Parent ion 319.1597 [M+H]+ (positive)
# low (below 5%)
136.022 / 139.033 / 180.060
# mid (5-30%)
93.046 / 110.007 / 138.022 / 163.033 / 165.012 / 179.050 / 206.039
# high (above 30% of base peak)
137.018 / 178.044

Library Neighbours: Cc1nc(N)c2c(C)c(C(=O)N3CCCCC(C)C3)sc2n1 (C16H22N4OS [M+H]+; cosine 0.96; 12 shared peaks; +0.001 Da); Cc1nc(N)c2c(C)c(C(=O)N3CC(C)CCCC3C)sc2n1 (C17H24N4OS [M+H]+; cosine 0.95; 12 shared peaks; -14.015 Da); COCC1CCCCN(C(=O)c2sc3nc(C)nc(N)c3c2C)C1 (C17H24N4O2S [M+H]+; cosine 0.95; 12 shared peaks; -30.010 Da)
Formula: C16H22N4OS
Name: rac-6-[(2R,5R)-2,5-dimethylpiperidine-1-carbonyl]-2,5-dimethylthieno[2,3-d]pyrimidin-4-amine
Smiles: Cc1nc(N)c2c(C)c(C(=O)N3CC(C)CCC3C)sc2n1
Instrument: Bruker timsTOF Pro 2
Collision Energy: 60 eV
Ccs: 179.7
